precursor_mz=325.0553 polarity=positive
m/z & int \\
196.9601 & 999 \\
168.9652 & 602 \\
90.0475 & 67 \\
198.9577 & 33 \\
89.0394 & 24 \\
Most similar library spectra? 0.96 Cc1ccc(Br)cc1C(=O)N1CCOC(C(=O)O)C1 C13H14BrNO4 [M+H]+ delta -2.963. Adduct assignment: [M+H]+. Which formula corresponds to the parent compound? C14H17BrN2O2. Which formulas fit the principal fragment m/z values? 196.9601 C8H6BrO+, 168.9652 C7H6Br+, 90.0475 C7H6+. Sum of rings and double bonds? 7. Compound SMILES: Cc1cc(Br)ccc1C(=O)N1CC(C)C(C(N)=O)C1. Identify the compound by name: (3S,4S)-1-(4-bromo-2-methylbenzoyl)-4-methylpyrrolidine-3-carboxamide. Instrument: Bruker timsTOF Pro 2. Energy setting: 40 eV. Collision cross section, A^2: 166.2.
